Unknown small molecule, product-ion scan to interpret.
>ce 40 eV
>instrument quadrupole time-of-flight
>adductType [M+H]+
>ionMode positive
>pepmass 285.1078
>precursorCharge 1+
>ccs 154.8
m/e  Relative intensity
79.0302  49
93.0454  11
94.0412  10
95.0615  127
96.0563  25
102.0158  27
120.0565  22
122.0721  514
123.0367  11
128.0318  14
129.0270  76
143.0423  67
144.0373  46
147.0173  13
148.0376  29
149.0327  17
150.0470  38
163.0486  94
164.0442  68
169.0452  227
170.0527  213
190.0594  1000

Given [M+H]+, one obtains M = 285.1078 - 1.0073 = 284.1005 Da.
Against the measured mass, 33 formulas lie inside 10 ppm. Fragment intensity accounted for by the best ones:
C8H12F4N6O -1.2 ppm, 90%
C11H11F3N6 +2.8 ppm, 100%
C13H17FN2O2S +3.7 ppm, 69%
C10H21FN2O2S2 -8.2 ppm, 77%
C8H15F3N6S -9.1 ppm, 89%
In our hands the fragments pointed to C11H11F3N6: +2.8 ppm, RDBE 8.
Here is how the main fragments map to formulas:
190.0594 C7H7F3N3+, loss of C4H5N3
170.0527 C7H6F2N3+, loss of C4H6FN3
164.0442 C5H5F3N3+, loss of C6H7N3
129.0270 C5H3F2N2+, loss of C6H9FN4
122.0721 C6H8N3+, loss of C5H4F3N3
Annotated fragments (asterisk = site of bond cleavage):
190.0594 *CCNc1nccc(C(F)(F)F)n1
164.0442 *Nc1nccc(C(F)(F)F)n1
122.0721 *CCNc1cnccn1
Best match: FC(F)(F)c1ccnc(NCCNc2cnccn2)n1 [C11H11F3N6]
